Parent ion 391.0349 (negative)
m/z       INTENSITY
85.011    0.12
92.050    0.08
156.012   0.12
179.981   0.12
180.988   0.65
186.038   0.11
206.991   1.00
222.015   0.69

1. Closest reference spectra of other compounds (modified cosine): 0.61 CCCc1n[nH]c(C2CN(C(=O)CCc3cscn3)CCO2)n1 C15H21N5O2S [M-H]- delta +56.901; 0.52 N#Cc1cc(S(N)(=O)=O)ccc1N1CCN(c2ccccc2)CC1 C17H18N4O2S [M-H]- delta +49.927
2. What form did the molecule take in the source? [M-H]-
3. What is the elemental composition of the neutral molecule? C18H17ClN2O2S2
4. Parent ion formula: C18H16ClN2O2S2-
5. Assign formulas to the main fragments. 222.015 C11H9ClNS-; 186.038 C11H8NS-; 156.012 C6H6NO2S-
6. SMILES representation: Cc1nc(-c2ccc(Cl)cc2)sc1CCNS(=O)(=O)c1ccccc1
7. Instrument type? Orbitrap ID-X
8. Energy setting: 60% (normalized)
